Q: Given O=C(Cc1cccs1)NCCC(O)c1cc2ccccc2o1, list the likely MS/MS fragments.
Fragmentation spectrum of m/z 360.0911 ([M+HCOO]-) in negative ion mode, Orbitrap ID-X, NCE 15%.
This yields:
big peaks (over 30%)	44.9976, 314.0856 [C17H16NO3S-]
mid-size peaks (5 to 30%)	41.9980 [CNO-], 140.0170 [C6H6NOS-], 190.0869 [C11H12NO2-]
small peaks (up to 5%)	196.0432 [C9H10NO2S-], 360.0915
